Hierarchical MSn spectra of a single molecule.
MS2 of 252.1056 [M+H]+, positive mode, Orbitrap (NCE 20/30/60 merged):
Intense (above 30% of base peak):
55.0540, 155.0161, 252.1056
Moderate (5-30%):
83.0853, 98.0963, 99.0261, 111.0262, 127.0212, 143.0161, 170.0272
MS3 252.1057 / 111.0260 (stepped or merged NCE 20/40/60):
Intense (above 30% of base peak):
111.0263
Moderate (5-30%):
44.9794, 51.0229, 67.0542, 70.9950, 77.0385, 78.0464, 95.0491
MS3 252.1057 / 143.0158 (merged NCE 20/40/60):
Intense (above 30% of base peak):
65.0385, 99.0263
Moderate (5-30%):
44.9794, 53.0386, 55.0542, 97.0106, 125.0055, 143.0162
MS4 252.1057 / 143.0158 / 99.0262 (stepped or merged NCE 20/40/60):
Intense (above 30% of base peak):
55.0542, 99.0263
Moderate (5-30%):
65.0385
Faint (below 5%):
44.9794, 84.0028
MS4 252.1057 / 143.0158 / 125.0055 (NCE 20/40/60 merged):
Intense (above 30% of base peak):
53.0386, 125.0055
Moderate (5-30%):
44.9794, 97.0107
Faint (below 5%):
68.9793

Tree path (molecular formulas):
C13H18NO2S+, minus C7H11NO2 gives C6H7S+
C13H18NO2S+, minus C7H11N gives C6H7O2S+, minus CO2 gives C5H7S+
C13H18NO2S+, minus C7H11N gives C6H7O2S+, minus H2O gives C6H5OS+
Question: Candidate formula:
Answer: C13H17NO2S
Question: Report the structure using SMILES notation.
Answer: O=C(O)c1cc2c(s1)CN(C1CCCCC1)C2
